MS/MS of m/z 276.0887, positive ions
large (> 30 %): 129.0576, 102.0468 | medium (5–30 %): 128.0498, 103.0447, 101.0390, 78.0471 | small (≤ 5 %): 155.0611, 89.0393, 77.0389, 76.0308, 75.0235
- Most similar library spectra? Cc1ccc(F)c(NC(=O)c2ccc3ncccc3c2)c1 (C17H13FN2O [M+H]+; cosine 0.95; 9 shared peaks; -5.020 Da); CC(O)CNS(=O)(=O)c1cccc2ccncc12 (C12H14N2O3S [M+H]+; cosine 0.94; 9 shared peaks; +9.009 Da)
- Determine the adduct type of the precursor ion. [M+H]+
- Possible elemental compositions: C12H10FN5O2 (-1.6 ppm), C15H9N5O (+2.6 ppm), C6H15ClFN5O4 (+6.4 ppm), C12H13N5OS (-9.7 ppm); 29 CHNOPSFCl formulas within 10 ppm
- Formula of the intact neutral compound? C15H9N5O
- Exercise: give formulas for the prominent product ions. 129.0576 C9H7N+, 128.0498 C9H6N+
- Degrees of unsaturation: 14
- Functional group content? benzene ring, pyridine
- What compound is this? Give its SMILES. n1c(-c2cnccn2)noc1-c1ccnc2ccccc12
- MS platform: Bruker timsTOF Pro 2
- Which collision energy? 60 eV
- Collision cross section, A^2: 164.9
